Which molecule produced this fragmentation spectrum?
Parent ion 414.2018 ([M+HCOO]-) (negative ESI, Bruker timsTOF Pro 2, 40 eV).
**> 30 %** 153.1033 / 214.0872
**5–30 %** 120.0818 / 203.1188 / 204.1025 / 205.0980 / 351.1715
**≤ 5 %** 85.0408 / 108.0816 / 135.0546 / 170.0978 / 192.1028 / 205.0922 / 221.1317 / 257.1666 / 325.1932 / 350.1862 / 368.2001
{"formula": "C21H27N3O3", "smiles": "Cc1cccc(N2CC(C(=O)N3CC4CCCC4C3C(N)=O)CC2=O)c1C"}
